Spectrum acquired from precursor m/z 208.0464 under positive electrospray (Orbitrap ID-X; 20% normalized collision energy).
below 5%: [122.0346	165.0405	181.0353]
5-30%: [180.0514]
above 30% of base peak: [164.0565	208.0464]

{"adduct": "[M+H]+", "neutral_mass": "207.0392", "fragments": "180.0514 C6H6N5O2+; 164.0565 C6H6N5O+", "formula": "C7H5N5O3", "np_class": "Alkaloids > Pseudoalkaloids", "groups": "carboxylic acid, aniline nitrogen, pyrimidine", "name": "pterin-6-carboxylic acid", "smiles": "C(=O)(O)c1cnc2[nH]c(N)nc(=O)c2n1", "reported_from": "Capsicum annuum"}
